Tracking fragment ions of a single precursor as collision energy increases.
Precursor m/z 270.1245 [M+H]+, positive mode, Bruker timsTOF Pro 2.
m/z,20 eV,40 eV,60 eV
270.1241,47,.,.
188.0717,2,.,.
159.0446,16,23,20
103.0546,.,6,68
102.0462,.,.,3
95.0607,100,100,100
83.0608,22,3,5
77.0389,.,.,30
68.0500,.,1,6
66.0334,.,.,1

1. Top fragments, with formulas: 159.0446 C10H7O2+, 103.0546 C8H7+, 95.0607 C5H7N2+, 83.0608 C4H7N2+, 77.0389 C6H5+
2. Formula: C15H15N3O2
3. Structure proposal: c1c(C)ccc2oc(C(=O)NCc3cnn(C)c3)cc12
4. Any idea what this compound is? 5-methyl-N-[(1-methyl-1H-pyrazol-4-yl)methyl]-1-benzofuran-2-carboxamide
